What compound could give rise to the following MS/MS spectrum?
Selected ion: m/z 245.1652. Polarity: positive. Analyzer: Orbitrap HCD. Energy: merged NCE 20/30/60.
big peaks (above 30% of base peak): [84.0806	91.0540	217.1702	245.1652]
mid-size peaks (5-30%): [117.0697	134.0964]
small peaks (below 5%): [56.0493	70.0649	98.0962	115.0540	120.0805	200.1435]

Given [M+H]+, one obtains M = 245.1652 - 1.0073 = 244.1579 Da.
With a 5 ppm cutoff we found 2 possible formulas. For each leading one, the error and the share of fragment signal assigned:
C15H20N2O +1.5 ppm, 100%
C12H21FN2O2 -3.2 ppm, 68%
Given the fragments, C15H20N2O is the most plausible formula (+1.5 ppm; RDBE 7).
Identify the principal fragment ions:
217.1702 C14H21N2+, loss of carbon monoxide (CO)
134.0964 C9H12N+, loss of C6H9NO
117.0697 C9H9+, loss of C6H12N2O
91.0540 C7H7+, loss of C8H14N2O; benzyl/tropylium
84.0806 C5H10N+, loss of C10H11NO; tetrahydropyridinium (piperidine type)
Structural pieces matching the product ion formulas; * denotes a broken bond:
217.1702 *NC(Cc1ccccc1)CN1CCCCC1*
134.0964 *CC(Cc1ccccc1)N*
117.0697 *CC(*)Cc1ccccc1
91.0540 *Cc1ccccc1
The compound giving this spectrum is Verruculotoxin, C15H20N2O, SMILES C(c1ccccc1)C1CN2CCCCC2C(=O)N1.
Which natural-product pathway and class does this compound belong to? Alkaloids; Lysine alkaloids
